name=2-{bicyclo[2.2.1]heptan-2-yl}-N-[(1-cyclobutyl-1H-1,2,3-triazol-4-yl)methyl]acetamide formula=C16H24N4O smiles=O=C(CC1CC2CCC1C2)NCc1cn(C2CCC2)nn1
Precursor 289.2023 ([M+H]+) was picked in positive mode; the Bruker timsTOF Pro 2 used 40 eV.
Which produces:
# 30-100%
108.0814 [C7H10N+] 109.1020 [C8H13+]
# 5-30%
67.0553 [C5H7+] 70.0661 [C4H8N+] 79.0553 [C6H7+] 81.0708 [C6H9+] 95.0861 [C7H11+] 153.1138 [C7H13N4+]
Ion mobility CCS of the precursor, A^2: 177.0
